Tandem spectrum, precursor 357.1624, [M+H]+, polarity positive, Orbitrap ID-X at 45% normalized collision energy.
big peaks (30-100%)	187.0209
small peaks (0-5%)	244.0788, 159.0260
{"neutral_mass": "356.1558", "formula": "C20H24N2O2S", "rdbe": "10", "groups": "amide; tertiary amine; benzene ring; thiophene", "smiles": "O=C(c1ccc(-c2ccsc2)cc1)N1CCCN(C2CCOC2)CC1", "name": "1-(oxolan-3-yl)-4-[4-(thiophen-3-yl)benzoyl]-1,4-diazepane"}
